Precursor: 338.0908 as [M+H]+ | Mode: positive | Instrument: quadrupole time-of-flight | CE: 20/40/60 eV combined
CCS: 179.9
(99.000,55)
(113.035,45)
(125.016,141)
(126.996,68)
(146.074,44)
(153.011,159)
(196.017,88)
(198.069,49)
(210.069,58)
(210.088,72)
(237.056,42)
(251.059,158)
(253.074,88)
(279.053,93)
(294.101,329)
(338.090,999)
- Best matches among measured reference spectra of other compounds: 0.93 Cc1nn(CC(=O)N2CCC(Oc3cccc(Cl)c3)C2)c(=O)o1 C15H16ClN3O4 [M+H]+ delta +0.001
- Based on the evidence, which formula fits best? C15H16ClN3O4
- Calc. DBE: 9
- Annotated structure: Cc1nn(CC(=O)N2CCC(Oc3ccc(Cl)cc3)C2)c(=O)o1
